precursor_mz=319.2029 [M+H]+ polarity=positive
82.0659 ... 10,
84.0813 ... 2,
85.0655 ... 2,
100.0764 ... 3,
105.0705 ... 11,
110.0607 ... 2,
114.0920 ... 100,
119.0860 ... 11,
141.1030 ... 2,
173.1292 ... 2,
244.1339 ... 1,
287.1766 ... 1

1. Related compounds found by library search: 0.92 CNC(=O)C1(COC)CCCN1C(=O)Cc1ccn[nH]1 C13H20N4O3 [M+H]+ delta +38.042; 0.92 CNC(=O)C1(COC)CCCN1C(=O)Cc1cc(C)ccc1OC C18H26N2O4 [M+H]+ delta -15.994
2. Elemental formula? C18H26N2O3
3. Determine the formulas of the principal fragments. 119.0860 C9H11+, 114.0920 C6H12NO+, 105.0705 C8H9+, 82.0659 C5H8N+
4. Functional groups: amide, methoxy, benzene ring, pyrrolidine
5. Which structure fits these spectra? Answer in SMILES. CNC(=O)C1(COC)CCCN1C(=O)CCc1ccccc1C
6. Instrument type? Bruker timsTOF Pro 2
7. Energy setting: 40 eV
